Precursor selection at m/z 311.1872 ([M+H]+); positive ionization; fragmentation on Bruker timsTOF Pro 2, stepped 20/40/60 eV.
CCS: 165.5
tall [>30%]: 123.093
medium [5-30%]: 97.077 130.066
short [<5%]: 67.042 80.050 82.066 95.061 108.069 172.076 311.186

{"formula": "C18H22N4O", "smiles": "Cc1c(C(C)NC(=O)CCc2c[nH]c3ccccc23)cnn1C"}
